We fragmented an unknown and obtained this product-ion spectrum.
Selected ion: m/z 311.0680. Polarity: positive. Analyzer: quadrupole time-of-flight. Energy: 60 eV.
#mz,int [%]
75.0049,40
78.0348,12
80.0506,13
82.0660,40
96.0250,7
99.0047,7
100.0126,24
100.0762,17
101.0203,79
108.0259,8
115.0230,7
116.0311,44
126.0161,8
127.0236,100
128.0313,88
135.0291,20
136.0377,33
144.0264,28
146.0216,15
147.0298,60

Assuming [M+H]+, what neutral mass results? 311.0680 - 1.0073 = 310.0607 Da.
Mass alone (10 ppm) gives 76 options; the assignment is C11H13F3N2O3S, error +2.7 ppm, RDBE 5.
Main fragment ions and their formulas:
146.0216 C6H3F3N+, loss of C5H11NO3S
100.0762 C5H10NO+, loss of C6H4F3NO2S
82.0660 C5H8N+, loss of C6H6F3NO3S
Bond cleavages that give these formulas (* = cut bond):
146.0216 *c1ccc(C(F)(F)F)nc1
100.0762 *N1CCCC(O)C1
82.0660 *C1CCCN(*)C1
The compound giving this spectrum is 1-{[6-(trifluoromethyl)pyridin-3-yl]sulfonyl}piperidin-3-ol, C11H13F3N2O3S, SMILES O=S(=O)(c1ccc(C(F)(F)F)nc1)N1CCCC(O)C1.
